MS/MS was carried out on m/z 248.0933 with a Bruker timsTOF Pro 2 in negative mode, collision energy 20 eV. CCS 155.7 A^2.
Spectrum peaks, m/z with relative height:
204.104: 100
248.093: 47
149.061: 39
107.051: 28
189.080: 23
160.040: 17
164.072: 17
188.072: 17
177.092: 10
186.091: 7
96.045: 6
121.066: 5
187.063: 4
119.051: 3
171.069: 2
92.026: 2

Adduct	[M-H]-
Neutral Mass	249.1001
Precursor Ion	C13H14NO4-
Fragments	204.104 C12H14NO2-, 149.061 C9H9O2-, 107.051 C7H7O-
Neutral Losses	CO2 (carbon dioxide) to 204.104
Formula	C13H15NO4
Rdbe	7
Groups	carboxylic acid, amide, methoxy, benzene ring
Smiles	c1ccc(C(=O)N(CC(=O)O)C2CC2)cc1OC
Name	2-[N-cyclopropyl-1-(3-methoxyphenyl)formamido]acetic acid
